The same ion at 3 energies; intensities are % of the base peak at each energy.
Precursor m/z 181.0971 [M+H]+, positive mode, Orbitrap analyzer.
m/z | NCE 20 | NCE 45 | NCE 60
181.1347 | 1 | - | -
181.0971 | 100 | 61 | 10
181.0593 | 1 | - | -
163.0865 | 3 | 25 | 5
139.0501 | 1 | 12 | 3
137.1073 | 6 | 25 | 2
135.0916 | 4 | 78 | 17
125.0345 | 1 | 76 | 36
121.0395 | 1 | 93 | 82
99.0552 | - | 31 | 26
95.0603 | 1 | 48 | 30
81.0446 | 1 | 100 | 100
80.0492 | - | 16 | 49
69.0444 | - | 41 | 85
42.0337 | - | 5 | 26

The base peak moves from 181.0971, C9H13N2O2+, at the lowest energy to 81.0446, C4H5N2+, at the highest.
List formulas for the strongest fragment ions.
163.0865 C9H11N2O+, 139.0501 C6H7N2O2+, 137.1073 C8H13N2+, 135.0916 C8H11N2+, 125.0345 C5H5N2O2+, 121.0395 C6H5N2O+, 99.0552 C4H7N2O+, 95.0603 C5H7N2+
Molecular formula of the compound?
C9H12N2O2
Predicted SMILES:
CC1CCn2ncc(C(=O)O)c2C1
